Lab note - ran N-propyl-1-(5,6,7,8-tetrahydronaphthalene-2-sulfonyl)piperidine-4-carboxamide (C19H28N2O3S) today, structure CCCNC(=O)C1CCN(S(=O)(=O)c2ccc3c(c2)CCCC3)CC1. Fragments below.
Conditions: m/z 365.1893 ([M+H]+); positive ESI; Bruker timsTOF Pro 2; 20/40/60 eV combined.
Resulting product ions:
data = {
    82.0657: (6, "C5H8N+"),
    91.0549: (33, "C7H7+"),
    115.0550: (4, "C9H7+"),
    116.0628: (11, "C9H8+"),
    129.0708: (9, "C10H9+"),
    131.0865: (77, "C10H11+"),
    149.0971: 5,
    159.0928: 11,
    195.0484: (51, "C10H11O2S+"),
    224.0752: (19, "C11H14NO2S+"),
    278.1217: (62, "C15H20NO2S+"),
    306.1166: (58, "C16H20NO3S+"),
    365.1902: (100, "C19H29N2O3S+")
}
